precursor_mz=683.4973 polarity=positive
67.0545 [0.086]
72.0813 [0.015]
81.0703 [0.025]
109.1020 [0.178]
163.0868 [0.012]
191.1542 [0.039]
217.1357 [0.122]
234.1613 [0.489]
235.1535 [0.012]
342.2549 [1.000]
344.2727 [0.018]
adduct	[2M+H]+
formula	C21H31N3O
groups	amide, tertiary amine, aniline nitrogen, benzene ring, piperazine
smiles	CCN1CCN(c2ccc(C(=O)NC(C)(C3CC3)C3CC3)cc2)CC1
instrument	Bruker timsTOF Pro 2
collision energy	60 eV
